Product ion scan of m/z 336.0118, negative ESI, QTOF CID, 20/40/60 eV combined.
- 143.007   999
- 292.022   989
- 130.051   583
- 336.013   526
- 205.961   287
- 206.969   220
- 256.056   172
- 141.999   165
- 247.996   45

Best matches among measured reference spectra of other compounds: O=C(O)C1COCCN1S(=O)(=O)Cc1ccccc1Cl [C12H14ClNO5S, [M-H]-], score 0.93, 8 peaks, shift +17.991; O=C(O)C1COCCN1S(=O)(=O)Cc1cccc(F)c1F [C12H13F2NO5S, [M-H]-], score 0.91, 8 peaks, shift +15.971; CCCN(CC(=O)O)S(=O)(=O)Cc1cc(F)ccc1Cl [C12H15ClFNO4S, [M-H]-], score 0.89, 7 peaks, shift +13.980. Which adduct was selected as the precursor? [M-H]-. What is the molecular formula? C12H13ClFNO5S. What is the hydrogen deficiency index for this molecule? 6. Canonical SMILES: O=C(O)C1COCCN1S(=O)(=O)Cc1cc(F)ccc1Cl.
